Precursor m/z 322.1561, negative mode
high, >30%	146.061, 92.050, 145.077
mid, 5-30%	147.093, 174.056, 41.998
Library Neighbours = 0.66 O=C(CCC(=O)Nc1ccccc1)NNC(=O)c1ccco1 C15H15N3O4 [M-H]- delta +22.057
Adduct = [M-H]-
Neutral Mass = 323.1634
Candidate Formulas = C19H21N3O2 (0.0 ppm), C11H22F5N3O2 (+0.5 ppm), C11H23ClFN7O (-0.9 ppm), C16H22FN3O3 (-3.5 ppm); 14 CHNOPSFCl formulas within 5 ppm
Formula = C19H21N3O2
Smiles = CC(=NNC(=O)CCC(=O)Nc1ccccc1)c1ccc(C)cc1
Name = 4-{2-[1-(4-methylphenyl)ethylidene]hydrazino}-4-oxo-N-phenylbutanamide
Instrument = Orbitrap ID-X
Collision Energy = NCE 60
